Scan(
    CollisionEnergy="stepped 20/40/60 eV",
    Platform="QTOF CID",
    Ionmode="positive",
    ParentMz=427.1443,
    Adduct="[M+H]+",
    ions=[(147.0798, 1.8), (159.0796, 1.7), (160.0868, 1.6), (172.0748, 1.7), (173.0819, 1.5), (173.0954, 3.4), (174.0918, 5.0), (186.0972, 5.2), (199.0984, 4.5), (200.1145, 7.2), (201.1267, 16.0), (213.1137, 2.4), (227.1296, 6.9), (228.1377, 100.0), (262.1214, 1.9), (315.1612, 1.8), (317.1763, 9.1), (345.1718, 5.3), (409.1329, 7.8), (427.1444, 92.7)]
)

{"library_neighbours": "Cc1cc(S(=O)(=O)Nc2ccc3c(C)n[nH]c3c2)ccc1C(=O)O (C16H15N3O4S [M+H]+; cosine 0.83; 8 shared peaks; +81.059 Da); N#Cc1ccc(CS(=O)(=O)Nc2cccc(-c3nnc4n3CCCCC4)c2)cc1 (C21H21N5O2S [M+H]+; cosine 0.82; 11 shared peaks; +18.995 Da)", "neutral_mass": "426.1362", "formula": "C21H22N4O4S", "fragments": "409.1329 C21H21N4O3S+; 227.1296 C13H15N4+; 199.0984 C11H11N4+", "smiles": "Cc1ccc(C(=O)O)cc1S(=O)(=O)Nc1cccc(-c2nnc3n2CCCCC3)c1", "name": "4-methyl-3-[(3-{5H,6H,7H,8H,9H-[1,2,4]triazolo[4,3-a]azepin-3-yl}phenyl)sulfamoyl]benzoic acid"}
